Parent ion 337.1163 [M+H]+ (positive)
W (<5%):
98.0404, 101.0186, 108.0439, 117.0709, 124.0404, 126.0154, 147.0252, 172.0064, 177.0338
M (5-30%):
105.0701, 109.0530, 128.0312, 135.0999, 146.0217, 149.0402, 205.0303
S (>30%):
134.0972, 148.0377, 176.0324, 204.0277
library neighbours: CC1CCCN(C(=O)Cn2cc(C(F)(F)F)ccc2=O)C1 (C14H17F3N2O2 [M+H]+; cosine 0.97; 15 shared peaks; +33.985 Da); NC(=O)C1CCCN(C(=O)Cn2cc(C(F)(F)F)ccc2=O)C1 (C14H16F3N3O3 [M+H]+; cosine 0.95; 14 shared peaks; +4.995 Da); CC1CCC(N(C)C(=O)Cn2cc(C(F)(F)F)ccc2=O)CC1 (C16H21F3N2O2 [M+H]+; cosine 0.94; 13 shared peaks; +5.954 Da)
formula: C17H15F3N2O2
smiles: O=C(Cn1cc(C(F)(F)F)ccc1=O)N1CCc2ccccc2C1
instrument: Bruker timsTOF Pro 2
collision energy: 20/40/60 eV combined
ccs: 172.7
